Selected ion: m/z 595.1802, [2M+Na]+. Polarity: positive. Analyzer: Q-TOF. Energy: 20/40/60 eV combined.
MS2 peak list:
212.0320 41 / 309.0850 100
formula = C15H14N2O4
fragments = 309.0850 C15H14N2NaO4+
smiles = C(=O)(O)CN(C(=O)c1coc(-c2ccccc2)n1)C1CC1
